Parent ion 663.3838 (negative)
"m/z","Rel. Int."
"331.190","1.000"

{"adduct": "[2M-H]-", "formula": "C16H24N6O2", "instrument": "Bruker timsTOF Pro 2", "collision_energy": "20 eV", "ccs": "254.2"}
